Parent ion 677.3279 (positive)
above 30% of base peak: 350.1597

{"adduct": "[2M+Na]+", "formula": "C17H21N5O2", "precursor_ion": "C34H42N10NaO4+", "fragments": "350.1597 C17H21N5NaO2+", "instrument": "Bruker timsTOF Pro 2", "collision_energy": "stepped 20/40/60 eV", "ccs": "256.2"}
